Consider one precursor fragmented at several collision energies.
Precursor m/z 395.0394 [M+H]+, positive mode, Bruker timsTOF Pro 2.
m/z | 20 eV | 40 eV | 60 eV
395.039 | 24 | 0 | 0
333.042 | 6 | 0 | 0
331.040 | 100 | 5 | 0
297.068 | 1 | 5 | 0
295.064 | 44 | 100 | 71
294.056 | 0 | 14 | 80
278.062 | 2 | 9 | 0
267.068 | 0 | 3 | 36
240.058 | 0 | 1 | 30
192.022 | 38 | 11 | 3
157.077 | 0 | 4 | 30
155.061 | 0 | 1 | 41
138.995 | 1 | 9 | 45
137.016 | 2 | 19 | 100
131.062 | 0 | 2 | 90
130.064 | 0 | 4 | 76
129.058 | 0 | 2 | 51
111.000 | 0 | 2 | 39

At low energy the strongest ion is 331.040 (C17H13Cl2N2O+), but at high energy 137.016 (C8H6Cl+) outgrows it.
Q: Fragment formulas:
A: 331.040 C17H13Cl2N2O+, 295.064 C17H12ClN2O+, 267.068 C16H12ClN2+, 192.022 C10H7ClNO+, 157.077 C10H9N2+, 155.061 C10H7N2+, 137.016 C8H6Cl+, 130.064 C9H8N+
Q: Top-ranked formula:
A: C18H16Cl2N2O2S
Q: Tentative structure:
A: CS(=O)Cc1ccc(Cl)c(NCc2ncc(-c3cccc(Cl)c3)o2)c1
